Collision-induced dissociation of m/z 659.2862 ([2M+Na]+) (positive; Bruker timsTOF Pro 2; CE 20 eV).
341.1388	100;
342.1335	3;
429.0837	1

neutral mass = 318.1492
formula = C16H19FN4O2
